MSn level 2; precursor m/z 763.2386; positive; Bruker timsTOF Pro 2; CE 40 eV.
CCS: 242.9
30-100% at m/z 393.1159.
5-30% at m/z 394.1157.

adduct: [2M+Na]+
neutral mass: 370.1253
formula: C16H17F3N4O3
